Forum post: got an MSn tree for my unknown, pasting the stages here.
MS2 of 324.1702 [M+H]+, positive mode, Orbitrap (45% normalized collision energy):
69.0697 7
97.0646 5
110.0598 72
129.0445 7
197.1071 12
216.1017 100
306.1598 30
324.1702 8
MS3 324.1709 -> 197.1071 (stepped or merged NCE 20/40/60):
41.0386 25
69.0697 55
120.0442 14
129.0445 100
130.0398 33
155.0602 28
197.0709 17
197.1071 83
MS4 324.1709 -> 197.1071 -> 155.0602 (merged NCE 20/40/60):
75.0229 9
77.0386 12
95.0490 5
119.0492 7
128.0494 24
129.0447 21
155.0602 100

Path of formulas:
C19H22N3O2+ -(C6H9NO2)-> C13H13N2+ -(C3H6)-> C10H7N2+
{"formula": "C19H21N3O2", "smiles": "Cc1ccnc(NC(=O)c2cccc(NC(=O)C3CCCC3)c2)c1"}
